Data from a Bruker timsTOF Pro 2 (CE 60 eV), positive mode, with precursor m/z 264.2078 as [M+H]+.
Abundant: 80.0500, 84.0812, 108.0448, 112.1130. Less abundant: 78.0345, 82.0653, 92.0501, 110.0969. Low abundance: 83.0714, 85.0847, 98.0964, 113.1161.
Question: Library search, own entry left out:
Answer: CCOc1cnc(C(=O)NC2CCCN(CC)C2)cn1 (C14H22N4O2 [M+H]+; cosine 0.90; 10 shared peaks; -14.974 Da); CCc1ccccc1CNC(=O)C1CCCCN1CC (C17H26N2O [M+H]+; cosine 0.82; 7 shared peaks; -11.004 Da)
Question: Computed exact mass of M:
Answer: 263.1998
Question: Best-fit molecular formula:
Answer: C15H25N3O
Question: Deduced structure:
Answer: CCOc1ncccc1CNC1CCCN(CC)C1
